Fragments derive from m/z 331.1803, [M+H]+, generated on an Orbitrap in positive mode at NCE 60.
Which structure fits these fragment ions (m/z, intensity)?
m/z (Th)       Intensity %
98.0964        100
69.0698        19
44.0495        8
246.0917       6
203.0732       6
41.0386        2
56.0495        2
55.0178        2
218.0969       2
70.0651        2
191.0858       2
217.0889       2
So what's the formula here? C22H22N2O. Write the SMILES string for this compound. CC1CCCN1CCc1cc2cc(-c3ccc(C#N)cc3)ccc2o1.
